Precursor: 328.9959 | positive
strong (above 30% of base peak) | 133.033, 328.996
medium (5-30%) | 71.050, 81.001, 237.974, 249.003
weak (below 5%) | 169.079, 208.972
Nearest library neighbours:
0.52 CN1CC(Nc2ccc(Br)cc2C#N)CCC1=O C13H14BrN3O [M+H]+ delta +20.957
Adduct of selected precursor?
[M+H]+
Predicted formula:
C12H13BrN2O2S
Structure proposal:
Brc1ccc(NCC2(S(C)(=O)=O)CC2)c(C#N)c1
Which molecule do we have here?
5-bromo-2-{[(1-methanesulfonylcyclopropyl)methyl]amino}benzonitrile
Which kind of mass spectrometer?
Bruker timsTOF Pro 2
Which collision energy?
20 eV
CCS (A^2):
164.1
